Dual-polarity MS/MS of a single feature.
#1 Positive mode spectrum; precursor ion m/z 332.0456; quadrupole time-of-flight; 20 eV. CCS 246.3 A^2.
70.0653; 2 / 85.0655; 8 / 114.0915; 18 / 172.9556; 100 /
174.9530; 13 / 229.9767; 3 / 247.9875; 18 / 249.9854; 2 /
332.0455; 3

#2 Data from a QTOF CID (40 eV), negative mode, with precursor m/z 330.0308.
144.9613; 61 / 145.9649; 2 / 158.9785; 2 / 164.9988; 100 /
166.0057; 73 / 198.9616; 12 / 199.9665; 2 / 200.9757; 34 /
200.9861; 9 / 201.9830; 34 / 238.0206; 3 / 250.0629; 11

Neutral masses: 331.0383 from 332.0456 as [M+H]+, 331.0381 from 330.0308 as [M-H]-.
1. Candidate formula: C14H15Cl2NO4
2. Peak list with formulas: from the [M+H]+ precursor, 247.9875 C9H8Cl2NO3+; 172.9556 C7H3Cl2O+; 114.0915 C6H12NO+; 85.0655 C5H9O+
3. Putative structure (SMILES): O=C(O)CN(C(=O)c1ccc(Cl)c(Cl)c1)C1CCOCC1
